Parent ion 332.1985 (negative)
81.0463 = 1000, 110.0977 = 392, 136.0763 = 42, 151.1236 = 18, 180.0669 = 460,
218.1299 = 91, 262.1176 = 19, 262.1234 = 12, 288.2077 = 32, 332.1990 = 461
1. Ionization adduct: [M-H]-
2. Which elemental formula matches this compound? C18H27N3O3
3. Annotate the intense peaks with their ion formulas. 180.0669 C9H10NO3-; 110.0977 C7H12N-; 81.0463 C4H5N2-
4. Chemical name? 2-[3-methyl-1-(pentan-3-yl)-1H-pyrazole-5-amido]bicyclo[2.2.1]heptane-1-carboxylic acid
5. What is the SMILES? CCC(CC)n1nc(C)cc1C(=O)NC1CC2CCC1(C(=O)O)C2
6. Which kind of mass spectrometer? Bruker timsTOF Pro 2
7. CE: 40 eV
8. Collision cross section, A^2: 189.5
